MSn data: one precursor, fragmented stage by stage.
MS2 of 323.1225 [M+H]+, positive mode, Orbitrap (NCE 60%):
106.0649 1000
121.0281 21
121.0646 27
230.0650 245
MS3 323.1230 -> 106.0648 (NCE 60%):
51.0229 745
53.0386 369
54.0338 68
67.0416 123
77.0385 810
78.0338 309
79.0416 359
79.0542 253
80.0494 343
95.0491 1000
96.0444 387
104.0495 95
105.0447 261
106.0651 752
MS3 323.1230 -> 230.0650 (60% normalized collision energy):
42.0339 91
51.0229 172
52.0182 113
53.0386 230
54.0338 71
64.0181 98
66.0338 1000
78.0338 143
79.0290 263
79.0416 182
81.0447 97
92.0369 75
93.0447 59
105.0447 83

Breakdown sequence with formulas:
C14H14F3N6+ -(C7H6F3N5)-> C7H8N+
C14H14F3N6+ -(C6H7N)-> C8H7F3N5+
Q: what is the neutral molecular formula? C14H13F3N6
Structure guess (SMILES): CN(CCc1ccncc1)c1ccc2nnc(C(F)(F)F)n2n1
